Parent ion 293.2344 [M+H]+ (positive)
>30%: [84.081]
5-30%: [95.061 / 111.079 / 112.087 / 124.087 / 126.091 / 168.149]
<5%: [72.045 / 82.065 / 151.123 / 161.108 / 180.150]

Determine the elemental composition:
C16H28N4O
Fragmentation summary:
168.149 C9H18N3+; 126.091 C7H12NO+; 112.087 C5H10N3+; 95.061 C5H7N2+; 84.081 C5H10N+
Lost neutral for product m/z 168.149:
C7H11NO
Unsaturation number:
5
Please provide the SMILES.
CCc1c(NC2CCN(C(C)=O)CC2)cnn1CC(C)C
Instrument:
Bruker timsTOF Pro 2
Collision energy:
40 eV
Collision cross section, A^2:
176.8
